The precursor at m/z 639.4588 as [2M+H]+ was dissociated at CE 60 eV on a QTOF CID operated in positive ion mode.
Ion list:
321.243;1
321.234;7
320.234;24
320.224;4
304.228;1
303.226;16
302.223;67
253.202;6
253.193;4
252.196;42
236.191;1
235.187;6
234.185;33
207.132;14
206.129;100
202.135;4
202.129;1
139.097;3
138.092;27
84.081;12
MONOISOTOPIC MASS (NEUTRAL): 319.2260. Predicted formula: C18H29N3O2. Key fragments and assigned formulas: 302.223 C18H28N3O+; 252.196 C15H26NO2+; 234.185 C15H24NO+; 206.129 C11H16N3O+; 138.092 C8H12NO+. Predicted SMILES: O=C(CCn1ccnc1)N1CCCCC1CC1(O)CCCCC1. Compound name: 1-{2-[(1-hydroxycyclohexyl)methyl]piperidin-1-yl}-3-(1H-imidazol-1-yl)propan-1-one.
